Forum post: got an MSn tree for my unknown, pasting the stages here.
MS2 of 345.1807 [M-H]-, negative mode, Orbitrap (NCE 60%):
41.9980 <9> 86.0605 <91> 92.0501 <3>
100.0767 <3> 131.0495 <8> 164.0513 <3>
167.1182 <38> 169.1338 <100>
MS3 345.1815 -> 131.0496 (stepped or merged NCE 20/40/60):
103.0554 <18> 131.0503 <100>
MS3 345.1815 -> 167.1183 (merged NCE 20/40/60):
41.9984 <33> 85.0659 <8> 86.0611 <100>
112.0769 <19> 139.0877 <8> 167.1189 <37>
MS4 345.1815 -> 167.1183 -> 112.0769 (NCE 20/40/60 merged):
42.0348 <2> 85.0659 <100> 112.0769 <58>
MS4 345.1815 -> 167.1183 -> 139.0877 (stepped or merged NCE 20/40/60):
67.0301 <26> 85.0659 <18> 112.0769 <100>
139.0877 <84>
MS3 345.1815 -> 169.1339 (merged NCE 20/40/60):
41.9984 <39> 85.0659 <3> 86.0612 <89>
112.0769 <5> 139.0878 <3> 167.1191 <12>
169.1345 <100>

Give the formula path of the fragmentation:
C19H25N2O4- -(C10H18N2O3)-> C9H7O-
C19H25N2O4- -(C10H10O3)-> C9H15N2O- -(C3H5N)-> C6H10NO-
C19H25N2O4- -(C10H10O3)-> C9H15N2O- -(C2H4)-> C7H11N2O-
C19H25N2O4- -(C10H8O3)-> C9H17N2O-
Formula	C19H26N2O4
Smiles	C1CCC(NC(=O)C(C)C)CN1C(=O)CCc1ccccc1C(=O)O
